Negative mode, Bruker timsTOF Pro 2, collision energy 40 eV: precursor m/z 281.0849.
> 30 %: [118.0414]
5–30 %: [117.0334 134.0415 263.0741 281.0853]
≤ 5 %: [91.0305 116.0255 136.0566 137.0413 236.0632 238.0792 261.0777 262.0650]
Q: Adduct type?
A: [M-H]-
Q: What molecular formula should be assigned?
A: C15H11FN4O
Q: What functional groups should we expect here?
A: amide; benzene ring; pyridine; imidazole; aryl fluoride
Q: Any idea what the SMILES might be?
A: O=C(c1ccnc2nc[nH]c12)N1CCc2ccc(F)cc21
